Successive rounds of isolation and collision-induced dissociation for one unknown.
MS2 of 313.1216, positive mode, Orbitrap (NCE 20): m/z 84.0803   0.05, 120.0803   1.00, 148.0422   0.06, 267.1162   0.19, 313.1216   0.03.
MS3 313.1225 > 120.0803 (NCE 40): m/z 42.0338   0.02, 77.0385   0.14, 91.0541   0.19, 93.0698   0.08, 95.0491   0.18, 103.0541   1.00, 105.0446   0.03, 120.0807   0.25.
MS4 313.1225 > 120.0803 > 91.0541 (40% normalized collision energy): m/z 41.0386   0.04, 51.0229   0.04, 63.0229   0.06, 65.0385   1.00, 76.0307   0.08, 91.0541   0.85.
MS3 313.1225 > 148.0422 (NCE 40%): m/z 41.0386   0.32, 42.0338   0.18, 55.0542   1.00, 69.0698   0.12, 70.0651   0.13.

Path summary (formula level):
C14H21N2O4S+ -(C6H11NO4S)-> C8H10N+ -(CH3N)-> C7H7+
C14H21N2O4S+ -(C9H11NO2)-> C5H10NO2S+
Precursor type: [M+H]+
Chemical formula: C14H20N2O4S
Give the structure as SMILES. CC1CCCN1S(=O)(=O)NC(Cc1ccccc1)C(=O)O
